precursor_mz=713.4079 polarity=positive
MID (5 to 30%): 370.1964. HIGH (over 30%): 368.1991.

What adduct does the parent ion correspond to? [2M+Na]+. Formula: C16H31N3O3S. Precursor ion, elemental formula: C32H62N6NaO6S2+. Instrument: Bruker timsTOF Pro 2. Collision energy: stepped 20/40/60 eV. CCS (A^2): 268.2.
